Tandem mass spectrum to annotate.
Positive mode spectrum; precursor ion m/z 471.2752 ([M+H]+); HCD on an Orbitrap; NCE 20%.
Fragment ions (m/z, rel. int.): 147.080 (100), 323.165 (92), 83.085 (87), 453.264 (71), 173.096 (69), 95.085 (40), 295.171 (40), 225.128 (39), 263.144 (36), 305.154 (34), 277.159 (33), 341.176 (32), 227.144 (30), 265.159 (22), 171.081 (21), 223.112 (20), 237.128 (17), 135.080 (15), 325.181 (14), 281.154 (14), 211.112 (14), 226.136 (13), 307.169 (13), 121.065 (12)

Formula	C28H38O6
Class	Steroids and steroid derivatives / Hydroxysteroids
Smiles	CC12C=CC(=O)C=C1CCC1C2C(O)CC2(C)C1CC1OC(C3CCCCC3)OC12C(=O)CO
Name	Desisobutyrylciclesonide
